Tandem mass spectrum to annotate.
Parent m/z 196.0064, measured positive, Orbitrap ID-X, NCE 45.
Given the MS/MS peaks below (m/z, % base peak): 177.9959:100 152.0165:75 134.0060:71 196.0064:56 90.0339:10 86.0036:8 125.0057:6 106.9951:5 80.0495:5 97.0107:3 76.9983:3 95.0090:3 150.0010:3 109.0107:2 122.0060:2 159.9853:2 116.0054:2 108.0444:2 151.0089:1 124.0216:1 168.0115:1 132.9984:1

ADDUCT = [M+H]+
PRECURSOR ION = C8H6NO3S+
FRAGMENTS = 177.9959 C8H4NO2S+, 152.0165 C7H6NOS+, 134.0060 C7H4NS+
FORMULA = C8H5NO3S
RDBE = 7
SMILES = O=C(O)c1cc2cc[nH]c(=O)c2s1
